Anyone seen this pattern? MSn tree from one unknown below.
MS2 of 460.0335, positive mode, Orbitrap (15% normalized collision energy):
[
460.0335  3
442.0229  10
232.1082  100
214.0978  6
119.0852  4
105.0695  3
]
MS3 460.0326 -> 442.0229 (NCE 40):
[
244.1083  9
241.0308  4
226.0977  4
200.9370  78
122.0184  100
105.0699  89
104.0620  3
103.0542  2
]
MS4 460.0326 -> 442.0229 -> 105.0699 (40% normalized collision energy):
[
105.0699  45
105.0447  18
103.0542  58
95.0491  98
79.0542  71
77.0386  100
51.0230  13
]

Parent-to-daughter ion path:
C20H19BrN3O3S+ -(H2O)-> C20H17BrN3O2S+ -(C12H8BrN3O2S)-> C8H9+
1. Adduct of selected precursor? [M+H]+
2. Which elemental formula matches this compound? C20H18BrN3O3S
3. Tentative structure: O=C(CSc1ccc(Br)cc1)Nc1cn(CCc2ccccc2)nc1C(=O)O
